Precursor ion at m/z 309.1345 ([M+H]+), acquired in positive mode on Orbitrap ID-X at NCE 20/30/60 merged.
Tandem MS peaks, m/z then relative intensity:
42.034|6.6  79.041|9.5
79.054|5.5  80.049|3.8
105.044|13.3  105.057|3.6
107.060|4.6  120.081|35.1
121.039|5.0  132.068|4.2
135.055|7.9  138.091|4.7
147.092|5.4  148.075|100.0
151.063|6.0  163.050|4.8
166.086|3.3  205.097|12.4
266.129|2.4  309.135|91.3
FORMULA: C17H16N4O2
PRECURSOR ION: C17H17N4O2+
FRAGMENTS: 148.075 C9H10NO+; 147.092 C9H11N2+; 132.068 C8H8N2+; 120.081 C8H10N+; 80.049 C5H6N+; 79.054 C6H7+; 79.041 C5H5N+; 42.034 C2H4N+
NAME: 3-(DIMETHYLAMINO)-N-[3-(PYRIDIN-3-YL)-1,2-OXAZOL-5-YL]BENZAMIDE
SMILES: CN(C)c1cccc(C(=O)Nc2cc(-c3cccnc3)no2)c1
